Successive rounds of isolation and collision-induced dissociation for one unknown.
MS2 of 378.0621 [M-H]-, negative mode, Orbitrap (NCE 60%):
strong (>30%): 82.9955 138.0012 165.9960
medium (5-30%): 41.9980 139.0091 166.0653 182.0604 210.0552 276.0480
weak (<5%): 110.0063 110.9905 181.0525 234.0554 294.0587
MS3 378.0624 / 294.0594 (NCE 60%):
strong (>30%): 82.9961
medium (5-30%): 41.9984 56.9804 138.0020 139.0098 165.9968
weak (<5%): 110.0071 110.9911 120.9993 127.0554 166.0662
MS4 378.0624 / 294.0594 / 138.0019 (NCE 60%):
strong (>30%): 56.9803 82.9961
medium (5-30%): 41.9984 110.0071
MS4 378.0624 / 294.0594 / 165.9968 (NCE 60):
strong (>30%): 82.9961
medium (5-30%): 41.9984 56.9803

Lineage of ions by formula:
C21H16NO2S2-, minus C4H4S gives C17H12NO2S-, minus C11H8O gives C6H4NOS-
C21H16NO2S2-, minus C4H4S gives C17H12NO2S-, minus C10H8 gives C7H4NO2S-
{"formula": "C21H17NO2S2", "smiles": "O=C(NCC(O)(c1ccsc1)c1cccs1)c1cccc2ccccc12"}
